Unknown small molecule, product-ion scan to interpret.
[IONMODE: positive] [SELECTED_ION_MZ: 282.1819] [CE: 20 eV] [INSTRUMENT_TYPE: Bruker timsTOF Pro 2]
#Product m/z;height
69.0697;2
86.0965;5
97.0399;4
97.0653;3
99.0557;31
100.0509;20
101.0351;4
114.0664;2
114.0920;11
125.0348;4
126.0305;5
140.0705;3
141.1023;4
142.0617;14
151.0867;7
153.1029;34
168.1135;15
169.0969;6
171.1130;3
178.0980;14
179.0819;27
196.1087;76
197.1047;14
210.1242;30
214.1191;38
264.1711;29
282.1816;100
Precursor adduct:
[M+H]+
Give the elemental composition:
C14H23N3O3
2D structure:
C(O)(Cc1nc(CC(=O)NC2CCCC2)no1)C(C)C
